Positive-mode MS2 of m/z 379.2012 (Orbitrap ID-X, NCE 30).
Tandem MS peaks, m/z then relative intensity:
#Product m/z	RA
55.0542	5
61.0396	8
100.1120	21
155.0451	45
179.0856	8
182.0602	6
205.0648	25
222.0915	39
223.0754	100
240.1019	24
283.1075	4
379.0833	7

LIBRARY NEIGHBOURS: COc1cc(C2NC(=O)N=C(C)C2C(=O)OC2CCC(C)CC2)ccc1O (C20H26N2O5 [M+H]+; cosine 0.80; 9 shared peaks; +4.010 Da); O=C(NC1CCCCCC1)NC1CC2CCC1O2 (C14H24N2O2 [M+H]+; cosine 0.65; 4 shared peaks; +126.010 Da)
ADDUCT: [M+H]+
NEUTRAL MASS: 378.1943
CANDIDATE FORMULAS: C13H24F2N8O3 (-0.1 ppm), C23H26N2O3 (-1.1 ppm), C18H27ClN6O (+1.2 ppm); 31 CHNOPSFCl formulas within 5 ppm
FORMULA: C23H26N2O3
RDBE: 12
SMILES: CC1=C(C(=O)OC2CCCCCC2)C(c2cccc3ccccc23)NC(=O)N1
NAME: cycloheptyl 6-methyl-4-(1-naphthyl)-2-oxo-1,2,3,4-tetrahydro-5-pyrimidinecarboxylate
